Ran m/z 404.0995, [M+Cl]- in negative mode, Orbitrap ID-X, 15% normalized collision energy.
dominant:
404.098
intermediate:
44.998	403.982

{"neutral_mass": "369.1300", "precursor_ion": "C17H18ClF3N3O3-", "formula": "C17H18F3N3O3", "class": "Azolidines / Imidazolidines", "groups": "imide, alcohol, nitrile, urea, benzene ring, trifluoromethyl", "smiles": "C(CCO)CN1C(=O)N(c2ccc(C#N)c(C(F)(F)F)c2)C(=O)C1(C)C"}
